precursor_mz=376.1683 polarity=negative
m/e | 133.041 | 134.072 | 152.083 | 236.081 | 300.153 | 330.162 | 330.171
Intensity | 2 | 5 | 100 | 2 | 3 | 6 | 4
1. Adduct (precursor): [M+HCOO]-
2. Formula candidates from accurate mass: C9H24F2N7O2P (+1.2 ppm), C18H22FN3O2 (+1.5 ppm), C16H21F4N3 (+8.9 ppm); 34 CHNOPSFCl formulas within 10 ppm
3. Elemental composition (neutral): C18H22FN3O2
4. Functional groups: amide, benzene ring, pyrazole, aryl fluoride
5. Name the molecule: N-{[(2R,3S)-2-(4-fluorophenyl)oxolan-3-yl]methyl}-3-(1-methyl-1H-pyrazol-5-yl)propanamide
6. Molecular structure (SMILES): Cn1nccc1CCC(=O)NCC1CCOC1c1ccc(F)cc1
7. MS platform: Bruker timsTOF Pro 2
8. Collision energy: 40 eV
9. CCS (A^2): 190.1
